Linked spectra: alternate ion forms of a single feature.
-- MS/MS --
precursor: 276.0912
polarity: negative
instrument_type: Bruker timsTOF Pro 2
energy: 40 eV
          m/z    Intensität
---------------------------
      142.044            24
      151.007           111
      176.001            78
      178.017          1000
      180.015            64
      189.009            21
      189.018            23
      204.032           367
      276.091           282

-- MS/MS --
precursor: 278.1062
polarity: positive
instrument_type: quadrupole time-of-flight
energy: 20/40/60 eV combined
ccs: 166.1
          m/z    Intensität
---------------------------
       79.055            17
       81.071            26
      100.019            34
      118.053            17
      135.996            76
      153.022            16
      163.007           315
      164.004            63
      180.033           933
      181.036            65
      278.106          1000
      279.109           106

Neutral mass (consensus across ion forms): 277.0985 from 276.0912 as [M-H]-; 277.0989 from 278.1062 as [M+H]+
FORMULA: C14H16ClN3O
FRAGMENTS: from the [M-H]- precursor, 204.032 C10H7ClN3-; 178.017 C8H5ClN3-; 176.001 C8H3ClN3-
SMILES: OC1CCC(Nc2ncnc3cc(Cl)ccc23)CC1
NAME: 4-[(7-chloroquinazolin-4-yl)amino]cyclohexan-1-ol
